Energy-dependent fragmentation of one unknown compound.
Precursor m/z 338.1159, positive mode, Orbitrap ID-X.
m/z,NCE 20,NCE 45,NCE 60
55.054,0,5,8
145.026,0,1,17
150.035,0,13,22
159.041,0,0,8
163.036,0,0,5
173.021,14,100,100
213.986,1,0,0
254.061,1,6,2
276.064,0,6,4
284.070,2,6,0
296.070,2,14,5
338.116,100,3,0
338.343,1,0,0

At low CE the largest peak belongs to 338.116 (C18H16F4NO+); by high CE, 173.021 (C8H4F3O+) is largest.
adduct	[M+H]+
fragments	296.070 C15H10F4NO+; 173.021 C8H4F3O+; 150.035 C8H5FNO+; 145.026 C7H4F3+
formula	C18H15F4NO
smiles	CC1CCc2cc(F)ccc2N1C(=O)c1cccc(C(F)(F)F)c1
